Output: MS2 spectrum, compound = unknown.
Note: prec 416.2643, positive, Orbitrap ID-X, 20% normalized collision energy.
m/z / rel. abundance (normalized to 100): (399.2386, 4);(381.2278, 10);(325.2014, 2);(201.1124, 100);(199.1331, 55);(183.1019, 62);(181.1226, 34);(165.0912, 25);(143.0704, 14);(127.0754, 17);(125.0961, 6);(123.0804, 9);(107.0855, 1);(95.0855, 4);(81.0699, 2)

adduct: [M+NH4]+
formula: C21H34O7
smiles: CCC(CC1CCC(C(C)C(=O)O)O1)OC(=O)C(C)C1CCC(CC(C)=O)O1
